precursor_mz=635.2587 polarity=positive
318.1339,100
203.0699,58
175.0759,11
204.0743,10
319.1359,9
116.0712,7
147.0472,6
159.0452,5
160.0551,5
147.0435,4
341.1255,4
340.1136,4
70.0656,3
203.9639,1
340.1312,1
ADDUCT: [2M+H]+
FORMULA: C17H19NO5
PRECURSOR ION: C34H39N2O10+
FRAGMENTS: 318.1339 C17H20NO5+; 203.0699 C12H11O3+; 175.0759 C11H11O2+; 159.0452 C10H7O2+; 116.0712 C5H10NO2+
SMILES: C1(c2ccc3c(c2)OCCO3)CC1C(=O)N1CCCC1C(=O)O
INSTRUMENT: Bruker timsTOF Pro 2
COLLISION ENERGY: stepped 20/40/60 eV
CCS: 244.2
